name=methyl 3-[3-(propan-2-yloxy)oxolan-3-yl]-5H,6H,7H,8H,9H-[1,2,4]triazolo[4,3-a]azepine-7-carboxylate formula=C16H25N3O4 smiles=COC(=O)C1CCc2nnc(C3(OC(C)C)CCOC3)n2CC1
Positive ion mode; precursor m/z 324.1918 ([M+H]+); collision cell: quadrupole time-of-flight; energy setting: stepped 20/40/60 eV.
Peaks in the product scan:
87.0442	3
108.0558	2
109.0765	2
136.0875	20
162.1033	3
164.0828	5
176.0826	4
176.1191	9
196.1089	30
204.1140	10
222.1249	6
236.1200	18
264.1352	42
282.1457	5
324.1935	100
Ion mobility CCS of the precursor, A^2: 174.6
